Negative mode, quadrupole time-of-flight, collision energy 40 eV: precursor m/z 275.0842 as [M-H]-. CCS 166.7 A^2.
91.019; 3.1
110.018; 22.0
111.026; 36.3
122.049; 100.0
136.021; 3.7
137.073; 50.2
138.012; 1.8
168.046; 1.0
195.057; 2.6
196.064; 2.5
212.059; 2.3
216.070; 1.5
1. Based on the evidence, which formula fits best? C14H13FN2O3
2. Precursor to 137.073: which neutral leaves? C7H3FO2
3. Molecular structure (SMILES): COc1ncc(C)cc1NC(=O)c1ccc(O)cc1F
